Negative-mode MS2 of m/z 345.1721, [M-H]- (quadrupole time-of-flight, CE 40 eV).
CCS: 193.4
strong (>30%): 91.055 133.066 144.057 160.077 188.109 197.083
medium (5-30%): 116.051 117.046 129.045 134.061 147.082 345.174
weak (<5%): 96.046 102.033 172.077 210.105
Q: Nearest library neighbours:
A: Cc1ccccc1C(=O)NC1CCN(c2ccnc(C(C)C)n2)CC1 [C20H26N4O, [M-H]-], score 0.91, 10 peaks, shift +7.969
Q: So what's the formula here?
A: C21H22N4O
Q: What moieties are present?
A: amide; benzene ring; piperidine
Q: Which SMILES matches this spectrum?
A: Cc1ccccc1C(=O)NC1CCN(c2cnc3ccccc3n2)CC1
Q: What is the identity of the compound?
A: 2-methyl-N-[1-(quinoxalin-2-yl)piperidin-4-yl]benzamide
